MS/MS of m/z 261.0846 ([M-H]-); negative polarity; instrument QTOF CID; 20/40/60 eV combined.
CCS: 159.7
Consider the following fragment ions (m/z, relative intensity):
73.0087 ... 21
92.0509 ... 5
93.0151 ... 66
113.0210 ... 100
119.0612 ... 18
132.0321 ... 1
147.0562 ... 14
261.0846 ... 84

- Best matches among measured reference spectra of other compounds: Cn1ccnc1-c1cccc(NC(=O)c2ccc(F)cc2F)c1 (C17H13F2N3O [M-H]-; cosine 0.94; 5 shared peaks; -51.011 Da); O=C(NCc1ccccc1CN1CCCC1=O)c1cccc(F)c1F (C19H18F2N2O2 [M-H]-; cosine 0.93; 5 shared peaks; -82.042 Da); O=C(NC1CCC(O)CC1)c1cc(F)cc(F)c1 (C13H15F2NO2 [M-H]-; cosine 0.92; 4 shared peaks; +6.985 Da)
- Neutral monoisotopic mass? 262.0918
- Chemical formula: C14H12F2N2O
- What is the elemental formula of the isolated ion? C14H11F2N2O-
- Fragment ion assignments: 147.0562 C8H7N2O-; 119.0612 C7H7N2-; 113.0210 C6H3F2-; 93.0151 C6H2F-; 73.0087 C6H-
- Putative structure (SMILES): Cc1ccc(CNC(=O)c2ccc(F)c(F)c2)cn1
